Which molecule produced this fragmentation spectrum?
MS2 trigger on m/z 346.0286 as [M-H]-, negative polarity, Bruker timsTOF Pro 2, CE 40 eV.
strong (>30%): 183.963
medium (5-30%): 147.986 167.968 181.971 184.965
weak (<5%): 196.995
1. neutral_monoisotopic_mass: 347.0356
2. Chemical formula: C13H10ClN7OS
3. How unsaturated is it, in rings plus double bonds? 12
4. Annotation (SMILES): Cn1nnnc1Sc1ccc(Cl)cc1NC(=O)c1cnccn1
